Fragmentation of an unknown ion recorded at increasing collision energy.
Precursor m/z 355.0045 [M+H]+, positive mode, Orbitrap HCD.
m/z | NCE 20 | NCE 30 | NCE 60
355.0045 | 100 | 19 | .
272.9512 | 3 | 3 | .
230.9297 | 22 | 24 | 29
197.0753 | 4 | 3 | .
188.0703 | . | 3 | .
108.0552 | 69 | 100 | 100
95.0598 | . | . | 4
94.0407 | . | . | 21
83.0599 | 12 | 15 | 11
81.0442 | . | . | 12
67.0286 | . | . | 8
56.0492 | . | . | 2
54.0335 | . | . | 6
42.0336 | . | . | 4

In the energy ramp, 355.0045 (C12H12IN4O+) starts as the base peak and 108.0552 (C5H6N3+) ends as it.
Assign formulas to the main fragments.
230.9297 C7H4IO+; 108.0552 C5H6N3+; 83.0599 C4H7N2+; 81.0442 C4H5N2+
Neutral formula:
C12H11IN4O
Compound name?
2-iodo-N'-[(1-methyl-1H-pyrazol-5-yl)methylene]benzohydrazide
Enter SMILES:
Cn1nccc1C=NNC(=O)c1ccccc1I
